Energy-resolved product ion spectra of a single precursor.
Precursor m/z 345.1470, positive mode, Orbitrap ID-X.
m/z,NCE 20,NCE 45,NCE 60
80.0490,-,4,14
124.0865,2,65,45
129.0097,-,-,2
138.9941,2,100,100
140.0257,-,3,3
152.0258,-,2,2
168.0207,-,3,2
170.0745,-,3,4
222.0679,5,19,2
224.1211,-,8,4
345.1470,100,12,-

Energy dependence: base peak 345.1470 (C18H22ClN4O+) at low CE -> 138.9941 (C7H4ClO+) at high CE.
Ionized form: [M+H]+. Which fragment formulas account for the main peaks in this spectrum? 222.0679 C12H13ClNO+, 138.9941 C7H4ClO+, 124.0865 C6H10N3+. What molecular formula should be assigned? C18H21ClN4O. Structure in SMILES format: Cc1cc(N(C)C2CCN(C(=O)c3cccc(Cl)c3)CC2)ncn1.
